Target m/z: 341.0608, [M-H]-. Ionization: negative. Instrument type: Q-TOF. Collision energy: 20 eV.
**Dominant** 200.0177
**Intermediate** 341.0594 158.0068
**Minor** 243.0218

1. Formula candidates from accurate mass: C17H14N2O4S (+1.9 ppm), C10H8F6N6O (+5.0 ppm), C19H15ClO4 (+6.4 ppm); 108 CHNOPSFCl formulas within 10 ppm
2. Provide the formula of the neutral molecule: C17H14N2O4S
3. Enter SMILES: O=C(NCC1CCOC1=O)c1ccc(-c2nc3ccccc3s2)o1
4. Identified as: 5-(1,3-benzothiazol-2-yl)-N-[(2-oxooxolan-3-yl)methyl]furan-2-carboxamide
